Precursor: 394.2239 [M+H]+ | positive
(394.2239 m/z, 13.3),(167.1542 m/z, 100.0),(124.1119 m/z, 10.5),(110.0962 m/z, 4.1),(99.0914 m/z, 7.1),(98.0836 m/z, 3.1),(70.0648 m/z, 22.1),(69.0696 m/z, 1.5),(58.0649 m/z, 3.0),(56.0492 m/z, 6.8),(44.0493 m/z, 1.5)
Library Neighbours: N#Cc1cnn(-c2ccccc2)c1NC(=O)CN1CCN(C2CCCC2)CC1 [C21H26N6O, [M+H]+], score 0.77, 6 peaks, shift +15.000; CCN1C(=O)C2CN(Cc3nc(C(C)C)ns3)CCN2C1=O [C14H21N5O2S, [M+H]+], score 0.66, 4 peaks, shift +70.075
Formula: C22H27N5O2
Precursor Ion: C22H28N5O2+
Smiles: N1(C2CCCC2)CCN(Cc2nnc(-c3c(-c4ccccc4)noc3C)o2)CC1
Instrument: Orbitrap ID-X
Collision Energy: merged NCE 20/30/60
